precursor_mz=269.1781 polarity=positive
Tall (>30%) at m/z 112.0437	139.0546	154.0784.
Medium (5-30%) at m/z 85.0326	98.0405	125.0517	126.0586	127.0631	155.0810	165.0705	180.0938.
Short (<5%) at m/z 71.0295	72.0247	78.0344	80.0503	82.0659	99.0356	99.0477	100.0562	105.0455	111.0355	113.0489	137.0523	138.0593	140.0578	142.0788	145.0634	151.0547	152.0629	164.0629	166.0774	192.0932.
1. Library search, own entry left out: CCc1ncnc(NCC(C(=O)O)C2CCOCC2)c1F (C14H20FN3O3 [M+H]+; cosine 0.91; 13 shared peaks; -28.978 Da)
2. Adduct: [M+H]+
3. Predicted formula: C13H21FN4O
4. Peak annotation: 154.0784 C7H9FN3+, 125.0517 C6H6FN2+, 112.0437 C5H5FN2+
5. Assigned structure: CCc1ncnc(N2CCC(NCCO)CC2)c1F
6. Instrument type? Bruker timsTOF Pro 2
7. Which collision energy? 60 eV
8. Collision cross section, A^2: 163.3
